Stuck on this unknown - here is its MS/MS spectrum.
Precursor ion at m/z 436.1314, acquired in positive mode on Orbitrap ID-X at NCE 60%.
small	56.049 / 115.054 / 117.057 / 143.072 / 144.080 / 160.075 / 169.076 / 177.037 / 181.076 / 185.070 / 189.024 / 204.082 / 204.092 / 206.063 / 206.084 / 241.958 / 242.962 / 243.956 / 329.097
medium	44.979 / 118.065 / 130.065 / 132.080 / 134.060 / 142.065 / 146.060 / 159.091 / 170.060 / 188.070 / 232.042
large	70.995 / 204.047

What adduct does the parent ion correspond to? [M+H]+. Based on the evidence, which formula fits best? C23H21N3O4S. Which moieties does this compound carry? carboxylic acid, amide, methoxy, benzene ring, indole, thiazole. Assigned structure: COc1cccc(-c2nc(CC(=O)NC(Cc3c[nH]c4ccccc34)C(=O)O)cs2)c1.
